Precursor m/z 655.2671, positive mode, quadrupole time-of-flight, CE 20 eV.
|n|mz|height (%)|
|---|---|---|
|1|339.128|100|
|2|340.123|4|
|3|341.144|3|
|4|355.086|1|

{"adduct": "[2M+Na]+", "neutral_mass": "316.1387", "formula": "C18H18F2N2O", "fragments": "339.128 C18H18F2N2NaO+"}
